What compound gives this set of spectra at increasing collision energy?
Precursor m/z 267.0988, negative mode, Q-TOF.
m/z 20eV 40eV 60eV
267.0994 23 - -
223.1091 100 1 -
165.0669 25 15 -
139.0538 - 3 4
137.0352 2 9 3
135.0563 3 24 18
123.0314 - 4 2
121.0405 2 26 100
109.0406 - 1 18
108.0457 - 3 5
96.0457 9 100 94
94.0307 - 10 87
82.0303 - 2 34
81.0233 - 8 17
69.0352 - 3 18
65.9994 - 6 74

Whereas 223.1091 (C11H15N2O3-) is the most intense fragment under gentle conditions, 121.0405 (C6H5N2O-) prevails under harsh ones.
adduct	[M-H]-
fragments	223.1091 C11H15N2O3-; 165.0669 C8H9N2O2-; 135.0563 C7H7N2O-; 121.0405 C6H5N2O-; 109.0406 C5H5N2O-; 96.0457 C5H6NO-; 94.0307 C5H4NO-; 82.0303 C4H4NO-
formula	C12H16N2O5
smiles	Cc1noc(C)c1C(=O)N1CCOCC1CC(=O)O
